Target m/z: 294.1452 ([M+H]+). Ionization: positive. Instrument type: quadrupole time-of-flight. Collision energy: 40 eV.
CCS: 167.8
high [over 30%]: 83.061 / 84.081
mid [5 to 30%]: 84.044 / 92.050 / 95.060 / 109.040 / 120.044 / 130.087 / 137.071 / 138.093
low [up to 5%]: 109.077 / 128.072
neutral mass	293.1376
precursor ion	C14H20N3O4+
fragments	130.087 C6H12NO2+, 84.081 C5H10N+, 83.061 C4H7N2+
diagnostic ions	84.081 = tetrahydropyridinium (piperidine type)
formula	C14H19N3O4
rdbe	7
groups	carboxylic acid, amide, piperidine
smiles	O=C(O)C1CCCCN1C(=O)CCc1nc(C2CC2)no1
